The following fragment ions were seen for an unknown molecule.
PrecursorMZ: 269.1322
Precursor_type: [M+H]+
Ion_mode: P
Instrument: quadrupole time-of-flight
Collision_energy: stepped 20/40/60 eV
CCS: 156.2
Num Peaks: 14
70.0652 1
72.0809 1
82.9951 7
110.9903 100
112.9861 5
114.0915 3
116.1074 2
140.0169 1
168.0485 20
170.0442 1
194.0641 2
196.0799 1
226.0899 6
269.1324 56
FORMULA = C13H20N2O2S
GROUPS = amide; alcohol; tertiary amine; thiophene
SMILES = O=C(c1cccs1)N1CCCN(CCCO)CC1
NAME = 3-[4-(thiophene-2-carbonyl)-1,4-diazepan-1-yl]propan-1-ol
